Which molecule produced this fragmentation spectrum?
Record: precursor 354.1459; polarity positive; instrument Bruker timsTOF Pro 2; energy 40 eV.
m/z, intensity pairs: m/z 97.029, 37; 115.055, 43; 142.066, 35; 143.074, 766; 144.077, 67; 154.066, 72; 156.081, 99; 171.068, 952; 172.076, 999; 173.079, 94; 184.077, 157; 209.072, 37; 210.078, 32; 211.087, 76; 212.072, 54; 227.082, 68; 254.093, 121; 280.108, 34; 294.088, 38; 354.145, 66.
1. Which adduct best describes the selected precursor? [M+H]+
2. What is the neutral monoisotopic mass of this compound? 353.1376
3. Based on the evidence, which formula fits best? C19H19N3O4
4. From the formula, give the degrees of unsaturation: 12
5. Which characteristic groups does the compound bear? methoxy; benzene ring; pyridine
6. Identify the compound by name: 5-{[5-(3-methoxyoxolan-3-yl)-1,3,4-oxadiazol-2-yl]methoxy}-2-phenylpyridine
7. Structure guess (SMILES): COC1(c2nnc(COc3ccc(-c4ccccc4)nc3)o2)CCOC1
